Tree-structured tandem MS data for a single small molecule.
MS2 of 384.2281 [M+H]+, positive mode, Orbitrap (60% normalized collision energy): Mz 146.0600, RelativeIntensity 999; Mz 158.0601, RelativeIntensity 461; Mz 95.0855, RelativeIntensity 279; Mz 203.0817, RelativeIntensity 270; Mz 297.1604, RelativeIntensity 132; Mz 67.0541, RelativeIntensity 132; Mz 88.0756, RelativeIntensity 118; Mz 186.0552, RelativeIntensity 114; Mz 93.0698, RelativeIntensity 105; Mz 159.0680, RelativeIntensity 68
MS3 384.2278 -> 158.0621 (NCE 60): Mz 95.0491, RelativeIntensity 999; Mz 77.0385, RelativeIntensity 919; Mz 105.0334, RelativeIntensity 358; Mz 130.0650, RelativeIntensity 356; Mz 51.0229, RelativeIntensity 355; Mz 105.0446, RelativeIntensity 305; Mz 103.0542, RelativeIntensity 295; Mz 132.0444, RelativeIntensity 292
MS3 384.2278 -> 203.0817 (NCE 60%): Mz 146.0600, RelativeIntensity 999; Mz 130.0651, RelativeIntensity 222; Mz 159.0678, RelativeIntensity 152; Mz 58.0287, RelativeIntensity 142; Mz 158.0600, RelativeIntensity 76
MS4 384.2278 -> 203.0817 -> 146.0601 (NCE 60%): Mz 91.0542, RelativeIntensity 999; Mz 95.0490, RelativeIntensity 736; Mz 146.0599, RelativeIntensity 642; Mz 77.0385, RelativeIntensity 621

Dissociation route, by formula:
C22H30N3O3+ -(C11H19NO)-> C11H11N2O2+ -(C2H3NO)-> C9H8NO+
Q: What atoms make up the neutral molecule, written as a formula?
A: C22H29N3O3
Q: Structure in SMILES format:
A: C1CCCCC1(CNC(=O)Cn1ccc(=O)c2ccccc21)N1CCOCC1
